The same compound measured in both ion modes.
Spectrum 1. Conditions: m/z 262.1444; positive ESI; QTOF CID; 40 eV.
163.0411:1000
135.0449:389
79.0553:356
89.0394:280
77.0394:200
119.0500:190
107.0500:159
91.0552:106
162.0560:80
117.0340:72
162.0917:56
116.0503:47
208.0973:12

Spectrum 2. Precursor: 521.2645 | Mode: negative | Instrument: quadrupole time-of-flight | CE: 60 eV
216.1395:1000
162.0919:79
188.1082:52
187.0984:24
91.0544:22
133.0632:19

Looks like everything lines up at 261.1371 from 262.1444 as [M+H]+, 261.1359 from 521.2645 as [2M-H]- neutral.
Formula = C15H19NO3
Fragments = from the [2M-H]- precursor, 216.1395 C14H18NO-, 188.1082 C12H14NO-, 162.0919 C10H12NO-
Smiles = CCN(CC1CC1)C(=O)c1cccc(CC(=O)O)c1
